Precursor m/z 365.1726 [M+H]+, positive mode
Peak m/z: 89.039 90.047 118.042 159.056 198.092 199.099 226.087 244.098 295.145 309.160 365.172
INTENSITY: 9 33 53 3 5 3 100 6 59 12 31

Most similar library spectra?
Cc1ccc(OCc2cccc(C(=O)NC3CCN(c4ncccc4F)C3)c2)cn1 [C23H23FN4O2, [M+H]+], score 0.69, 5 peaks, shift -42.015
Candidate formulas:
C19H20N6O2 (+1.5 ppm), C15H28N2O6S (-4.1 ppm), C14H20F4N6O (+5.1 ppm), C15H25F5O4 (-5.4 ppm), C17H19F3N6 (+8.2 ppm); 75 CHNOPSFCl formulas within 10 ppm
Identify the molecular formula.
C19H20N6O2
Best-matching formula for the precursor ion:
C19H21N6O2+
What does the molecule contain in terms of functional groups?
amide, benzene ring, pyridine, pyrrolidine
Name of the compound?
2-methyl-5-({3-[(2S)-2-(1H-1,2,3,4-tetrazol-5-yl)pyrrolidine-1-carbonyl]phenyl}methoxy)pyridine
Can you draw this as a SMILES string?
Cc1ccc(OCc2cccc(C(=O)N3CCCC3c3nnn[nH]3)c2)cn1
Which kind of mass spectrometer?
Bruker timsTOF Pro 2
CE:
stepped 20/40/60 eV
Collision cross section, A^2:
180.0
